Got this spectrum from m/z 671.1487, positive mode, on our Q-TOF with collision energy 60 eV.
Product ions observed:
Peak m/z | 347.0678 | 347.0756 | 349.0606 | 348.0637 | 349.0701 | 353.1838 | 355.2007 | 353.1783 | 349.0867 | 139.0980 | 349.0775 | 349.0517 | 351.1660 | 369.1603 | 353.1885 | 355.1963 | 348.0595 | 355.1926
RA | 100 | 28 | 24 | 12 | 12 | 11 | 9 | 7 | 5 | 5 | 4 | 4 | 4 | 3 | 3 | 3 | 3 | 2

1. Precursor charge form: [2M+Na]+
2. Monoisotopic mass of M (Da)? 324.0789
3. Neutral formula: C14H14ClFN4O2
4. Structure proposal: COC1CC(c2ncn[nH]2)N(C(=O)c2ccc(F)c(Cl)c2)C1
